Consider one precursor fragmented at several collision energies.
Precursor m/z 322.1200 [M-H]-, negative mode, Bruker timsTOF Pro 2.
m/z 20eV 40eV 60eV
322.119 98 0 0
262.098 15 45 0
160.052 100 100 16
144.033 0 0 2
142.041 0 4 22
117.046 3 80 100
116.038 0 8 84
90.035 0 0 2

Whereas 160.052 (C8H6N3O-) is the most intense fragment under gentle conditions, 117.046 (C7H5N2-) prevails under harsh ones.
{"fragments": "262.098 C16H12N3O-; 160.052 C8H6N3O-; 142.041 C8H4N3-; 117.046 C7H5N2-; 116.038 C7H4N2-", "formula": "C18H17N3O3", "smiles": "Cc1ccccc1C(CC(=O)O)NC(=O)c1ccc2[nH]ncc2c1"}
